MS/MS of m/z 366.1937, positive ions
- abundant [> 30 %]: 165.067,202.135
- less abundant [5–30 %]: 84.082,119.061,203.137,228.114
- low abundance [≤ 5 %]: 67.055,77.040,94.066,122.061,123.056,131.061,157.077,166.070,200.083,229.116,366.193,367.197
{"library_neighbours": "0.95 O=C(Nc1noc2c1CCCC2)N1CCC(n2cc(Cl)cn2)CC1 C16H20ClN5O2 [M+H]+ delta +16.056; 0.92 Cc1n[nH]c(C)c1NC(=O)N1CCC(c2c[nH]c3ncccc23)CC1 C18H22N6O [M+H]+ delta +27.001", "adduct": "[M+H]+", "candidate_formulas": "C17H32FNO2S2 (+1.6 ppm), C20H23N5O2 (+3.4 ppm), C18H33Cl2NO2 (-6.6 ppm), C25H23N3 (-7.6 ppm); 39 CHNOPSFCl formulas within 10 ppm", "formula": "C20H23N5O2", "fragments": "228.114 C13H14N3O+, 202.135 C12H16N3+, 165.067 C8H9N2O2+, 119.061 C7H7N2+, 84.082 C5H10N+", "smiles": "O=C(Nc1noc2c1CCCC2)N1CCC(n2ncc3ccccc32)CC1", "instrument": "Bruker timsTOF Pro 2", "collision_energy": "20/40/60 eV combined", "ccs": "188.8"}
